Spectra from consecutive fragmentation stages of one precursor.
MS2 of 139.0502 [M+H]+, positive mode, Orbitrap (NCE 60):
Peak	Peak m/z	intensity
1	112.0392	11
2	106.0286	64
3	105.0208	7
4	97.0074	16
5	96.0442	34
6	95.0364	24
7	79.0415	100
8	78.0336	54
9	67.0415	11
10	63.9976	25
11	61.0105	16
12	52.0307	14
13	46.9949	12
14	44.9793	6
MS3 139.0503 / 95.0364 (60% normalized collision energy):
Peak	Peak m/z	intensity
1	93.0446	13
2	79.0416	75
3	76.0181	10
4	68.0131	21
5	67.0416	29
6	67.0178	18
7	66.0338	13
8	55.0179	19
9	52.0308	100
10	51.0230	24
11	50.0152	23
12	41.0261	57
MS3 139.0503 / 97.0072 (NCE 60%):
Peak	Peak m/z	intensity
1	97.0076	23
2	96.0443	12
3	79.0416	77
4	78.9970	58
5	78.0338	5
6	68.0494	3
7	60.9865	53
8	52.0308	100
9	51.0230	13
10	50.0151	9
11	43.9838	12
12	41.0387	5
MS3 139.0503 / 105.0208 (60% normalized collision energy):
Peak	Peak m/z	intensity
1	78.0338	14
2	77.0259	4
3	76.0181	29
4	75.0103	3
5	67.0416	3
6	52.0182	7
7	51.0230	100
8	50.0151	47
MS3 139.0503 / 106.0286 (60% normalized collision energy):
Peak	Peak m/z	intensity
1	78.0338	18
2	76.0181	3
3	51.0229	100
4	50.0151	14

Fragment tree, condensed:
C6H7N2O2+, minus CH2NO gives C5H5NO+
C6H7N2O2+, minus H4NO gives C6H3NO+
C6H7N2O2+, minus H3NO gives C6H4NO+
FORMULA	C6H6N2O2
SMILES	NC(=O)c1ccc[n+]([O-])c1
NAME	Nicotinamide N-oxide
